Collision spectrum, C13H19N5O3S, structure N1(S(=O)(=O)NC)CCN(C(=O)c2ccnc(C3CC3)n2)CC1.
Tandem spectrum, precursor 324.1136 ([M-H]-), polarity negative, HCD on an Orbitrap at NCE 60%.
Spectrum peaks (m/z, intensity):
41.9981 76 CNO-
52.0188 13 C3H2N-
63.9619 32 O2S-
64.9697 33 HO2S-
91.0296 70 C5H3N2-
93.9963 32 CH4NO2S-
119.0609 100 C7H7N2-
137.0714 19
